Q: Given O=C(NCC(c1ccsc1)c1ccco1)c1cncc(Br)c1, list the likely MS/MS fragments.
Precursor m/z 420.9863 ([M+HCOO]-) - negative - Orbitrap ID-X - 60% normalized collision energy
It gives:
41.9980 17 CNO-
44.9977 19
78.9183 100 Br-
106.9954 3 C6H3S-
133.0110 8 C8H5S-
135.0267 62 C8H7S-
163.0215 31 C9H7OS-
198.9504 3 C6H4BrN2O-
